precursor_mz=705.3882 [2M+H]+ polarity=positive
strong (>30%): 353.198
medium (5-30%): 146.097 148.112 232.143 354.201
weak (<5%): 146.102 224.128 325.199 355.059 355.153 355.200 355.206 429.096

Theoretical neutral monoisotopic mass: 352.1899. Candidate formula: C20H24N4O2. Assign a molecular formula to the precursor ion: C40H49N8O4+. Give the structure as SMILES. CCn1cnc2c(c1=O)CCN(C1CCCN(c3ccccc3)C1=O)C2. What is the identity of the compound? 3-{3-ethyl-4-oxo-3H,4H,5H,6H,7H,8H-pyrido[3,4-d]pyrimidin-7-yl}-1-phenylpiperidin-2-one. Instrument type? Bruker timsTOF Pro 2. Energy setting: stepped 20/40/60 eV. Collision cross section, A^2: 247.3.
